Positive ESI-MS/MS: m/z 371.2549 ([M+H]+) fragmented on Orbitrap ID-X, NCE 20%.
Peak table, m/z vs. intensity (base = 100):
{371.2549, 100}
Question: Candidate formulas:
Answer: C12H34N8O3S (+0.4 ppm), C20H30N6O (-1.3 ppm), C22H39ClS (+4.1 ppm); 13 CHNOPSFCl formulas within 5 ppm
Question: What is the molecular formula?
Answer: C20H30N6O
